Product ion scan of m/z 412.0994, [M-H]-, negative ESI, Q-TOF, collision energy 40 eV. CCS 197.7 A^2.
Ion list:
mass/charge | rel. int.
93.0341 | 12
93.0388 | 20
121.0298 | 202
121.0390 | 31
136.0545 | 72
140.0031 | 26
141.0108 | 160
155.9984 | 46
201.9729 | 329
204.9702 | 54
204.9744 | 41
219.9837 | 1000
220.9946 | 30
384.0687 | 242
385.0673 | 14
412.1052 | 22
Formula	C19H24ClNO5S
Smiles	CCOc1cc(C)c(Cl)cc1S(=O)(=O)NCCc1ccc(OC)c(OC)c1
Name	5-chloro-N-[2-(3,4-dimethoxyphenyl)ethyl]-2-ethoxy-4-methylbenzene-1-sulfonamide
